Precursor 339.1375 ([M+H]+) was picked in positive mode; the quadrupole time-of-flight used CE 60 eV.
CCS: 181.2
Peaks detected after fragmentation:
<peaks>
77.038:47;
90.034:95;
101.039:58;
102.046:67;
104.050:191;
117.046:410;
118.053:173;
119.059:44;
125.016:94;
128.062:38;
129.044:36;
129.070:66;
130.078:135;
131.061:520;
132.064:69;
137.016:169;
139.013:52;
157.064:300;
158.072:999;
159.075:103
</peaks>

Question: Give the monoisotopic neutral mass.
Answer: 338.1298
Question: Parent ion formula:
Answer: C19H20ClN4+
Question: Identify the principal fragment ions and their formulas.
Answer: 158.072 C9H8N3+, 157.064 C9H7N3+, 137.016 C8H6Cl+, 131.061 C8H7N2+, 104.050 C7H6N+
Question: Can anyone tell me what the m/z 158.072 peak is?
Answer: C9H8N3+
Question: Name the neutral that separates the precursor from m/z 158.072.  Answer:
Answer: C10H12ClN
Question: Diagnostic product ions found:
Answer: 125.016 = chlorobenzyl; 77.038 = phenyl
Question: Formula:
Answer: C19H19ClN4
Question: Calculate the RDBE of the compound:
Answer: 12
Question: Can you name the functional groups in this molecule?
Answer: secondary amine; benzene ring; pyridine; imidazole; aryl chloride
Question: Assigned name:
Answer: {[1-(4-chlorophenyl)cyclopropyl]methyl}[(1H-imidazol-2-yl)(pyridin-3-yl)methyl]amine
Question: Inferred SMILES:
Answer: Clc1ccc(C2(CNC(c3cccnc3)c3ncc[nH]3)CC2)cc1
